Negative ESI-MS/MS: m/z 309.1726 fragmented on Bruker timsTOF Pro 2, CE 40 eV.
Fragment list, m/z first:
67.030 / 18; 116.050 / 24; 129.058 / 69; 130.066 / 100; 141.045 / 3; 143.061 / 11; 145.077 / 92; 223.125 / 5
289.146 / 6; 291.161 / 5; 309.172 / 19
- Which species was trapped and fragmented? [M-H]-
- Fragment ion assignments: 291.161 C18H19N4-, 223.125 C15H15N2-, 145.077 C9H9N2-, 143.061 C9H7N2-, 130.066 C9H8N-, 129.058 C9H7N-, 116.050 C8H6N-, 67.030 C3H3N2-
- Annotate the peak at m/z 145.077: C9H9N2-
- What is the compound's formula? C18H22N4O
- Rings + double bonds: 10
- Structure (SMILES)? OC1CC(Cn2cccn2)CC1NCc1cccc2cc[nH]c12
